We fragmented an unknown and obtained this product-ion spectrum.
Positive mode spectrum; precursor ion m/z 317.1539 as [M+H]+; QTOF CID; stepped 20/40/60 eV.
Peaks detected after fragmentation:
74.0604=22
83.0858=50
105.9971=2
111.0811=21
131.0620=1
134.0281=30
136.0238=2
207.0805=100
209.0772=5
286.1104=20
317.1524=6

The [M+H]+ assignment implies a neutral mass of 317.1539 - 1.0073 = 316.1466 Da.
Q: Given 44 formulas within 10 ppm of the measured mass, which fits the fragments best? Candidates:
C13H22FN4O2P +0.6 ppm, 99%
C14H24N2O4S +3.0 ppm, 100%
C8H25N6O3PS +6.3 ppm, 99%
Spectrum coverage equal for C14H24N2O4S and C13H22FN4O2P. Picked C14H24N2O4S, +3.0 ppm, RDBE 4.
The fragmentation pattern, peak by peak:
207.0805 C7H15N2O3S+, loss of C7H10O
134.0281 C4H8NO2S+, loss of C10H17NO2
111.0811 C7H11O+, loss of C7H14N2O3S
83.0858 C6H11+, loss of C8H14N2O4S
74.0604 C3H8NO+, loss of C11H17NO3S
The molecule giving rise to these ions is CNC(=O)CC1CS(=O)(=O)CCN1C(=O)CC1CCCC1 (C14H24N2O4S).
